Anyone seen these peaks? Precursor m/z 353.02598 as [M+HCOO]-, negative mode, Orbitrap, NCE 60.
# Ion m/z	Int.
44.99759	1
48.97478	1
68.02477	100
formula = C12H13BrN4O
fragments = 68.02477 C2H2N3-
rdbe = 8
groups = amide; benzene ring; aryl bromide
smiles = CC(CC(=O)Nc1ccc(Br)cc1)n1cncn1
